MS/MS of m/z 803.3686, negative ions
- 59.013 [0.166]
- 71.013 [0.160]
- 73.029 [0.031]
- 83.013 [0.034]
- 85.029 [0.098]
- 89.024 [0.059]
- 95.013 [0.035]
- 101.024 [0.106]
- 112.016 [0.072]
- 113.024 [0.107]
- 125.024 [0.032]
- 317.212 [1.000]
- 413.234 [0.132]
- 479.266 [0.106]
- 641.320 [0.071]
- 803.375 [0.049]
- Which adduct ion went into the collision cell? [M-H]-
- Give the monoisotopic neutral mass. 804.3780
- Suggest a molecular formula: C38H60O18
- Main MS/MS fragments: 317.212 C20H29O3-; 71.013 C3H3O2-; 59.013 C2H3O2-
- Lost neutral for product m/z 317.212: C18H30O15
- Substructure-indicative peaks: 113.024 = hexuronic-acid or hexose ring fragment; 59.013 = acetate or sugar cross-ring ion
- Which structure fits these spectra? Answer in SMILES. C=C1CC23CCC4C(C)(C(=O)O)CCCC4(C)C2CCC1(OC1OC(CO)C(O)C(OC2OC(CO)C(O)C(O)C2O)C1OC1OC(CO)C(O)C(O)C1O)C3
- Compound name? Rebaudioside B
- Source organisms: Stevia rebaudiana
- Instrument: Orbitrap ID-X, MSn scans merged into one pseudo-MS2
- Collision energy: merged NCE 20/40/45/60
